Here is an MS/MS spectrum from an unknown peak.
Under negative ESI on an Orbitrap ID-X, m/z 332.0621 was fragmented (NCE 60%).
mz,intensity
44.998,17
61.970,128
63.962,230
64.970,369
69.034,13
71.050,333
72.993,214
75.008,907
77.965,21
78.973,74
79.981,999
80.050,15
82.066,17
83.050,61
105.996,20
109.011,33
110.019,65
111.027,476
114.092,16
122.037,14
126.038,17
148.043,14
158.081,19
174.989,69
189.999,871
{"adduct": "[M-H]-", "neutral_mass": "333.0705", "precursor_ion": "C13H18NO5S2-", "fragments": "189.999 C6H8NO2S2-; 111.027 C6H7S-; 79.981 H2NO2S-; 75.008 C2H3O3-; 72.993 C2HO3-; 71.050 C4H7O-; 64.970 HO2S-; 63.962 O2S-", "formula": "C13H19NO5S2", "groups": "carboxylic acid; sulfonamide; piperidine; thiophene", "smiles": "Cc1cc(S(=O)(=O)N2CCC(OCC(=O)O)CC2)c(C)s1"}
